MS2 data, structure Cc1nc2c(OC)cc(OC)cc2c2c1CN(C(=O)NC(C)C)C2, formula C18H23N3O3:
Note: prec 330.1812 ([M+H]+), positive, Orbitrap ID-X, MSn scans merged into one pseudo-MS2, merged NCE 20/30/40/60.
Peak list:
#mz	Relative	annotation
171.0916	0.04
172.0994	0.11
173.1073	0.04
187.0865	0.28
199.0865	0.02	C12H11N2O+
200.0943	0.06	C12H12N2O+
201.1022	0.34	C12H13N2O+
229.0972	0.09	C13H13N2O2+
230.1050	0.56	C13H14N2O2+
245.1285	1.00	C14H17N2O2+
330.1812	0.18	C18H24N3O3+
